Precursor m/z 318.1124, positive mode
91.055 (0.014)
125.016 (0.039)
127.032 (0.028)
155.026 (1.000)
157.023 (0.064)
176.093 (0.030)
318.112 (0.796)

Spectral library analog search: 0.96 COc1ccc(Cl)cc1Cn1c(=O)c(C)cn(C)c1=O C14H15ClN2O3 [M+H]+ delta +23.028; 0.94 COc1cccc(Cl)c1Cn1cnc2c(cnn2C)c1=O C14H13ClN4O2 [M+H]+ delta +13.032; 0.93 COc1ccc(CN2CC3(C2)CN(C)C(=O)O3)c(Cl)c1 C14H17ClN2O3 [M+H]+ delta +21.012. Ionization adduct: [M+H]+. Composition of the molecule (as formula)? C15H16ClN5O. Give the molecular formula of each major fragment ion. 176.093 C8H10N5+; 155.026 C8H8ClO+; 125.016 C7H6Cl+. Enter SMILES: CCn1cnc2c(NCc3cccc(Cl)c3OC)ncnc21. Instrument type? Bruker timsTOF Pro 2. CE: 20 eV. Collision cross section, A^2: 171.9.
